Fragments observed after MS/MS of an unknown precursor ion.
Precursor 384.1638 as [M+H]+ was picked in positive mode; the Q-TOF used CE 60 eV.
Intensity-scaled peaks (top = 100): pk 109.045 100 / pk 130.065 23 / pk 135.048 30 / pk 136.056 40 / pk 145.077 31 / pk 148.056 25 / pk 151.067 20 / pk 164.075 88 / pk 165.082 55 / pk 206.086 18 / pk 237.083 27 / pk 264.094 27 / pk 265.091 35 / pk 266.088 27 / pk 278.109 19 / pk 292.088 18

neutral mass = 383.1558
precursor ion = C20H20F2N5O+
fragments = 165.082 C9H10FN2+; 148.056 C9H7FN+; 145.077 C9H9N2+; 136.056 C8H7FN+; 109.045 C7H6F+
diagnostic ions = 109.045 = fluorobenzyl
formula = C20H19F2N5O
rdbe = 13
groups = amide; aniline nitrogen; benzene ring; aryl fluoride
smiles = Cc1cc(F)ccc1-n1cc(C(=O)N2CCCN(C)c3ccc(F)cc32)nn1
